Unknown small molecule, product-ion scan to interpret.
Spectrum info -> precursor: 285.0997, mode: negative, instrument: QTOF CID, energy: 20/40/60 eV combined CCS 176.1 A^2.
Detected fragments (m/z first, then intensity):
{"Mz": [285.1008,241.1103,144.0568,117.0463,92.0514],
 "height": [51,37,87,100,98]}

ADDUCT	[M-H]-
FORMULA	C14H14N4O3
SMILES	O=C(O)C1CCN(C(=O)c2cnn(-c3ccccc3)n2)C1
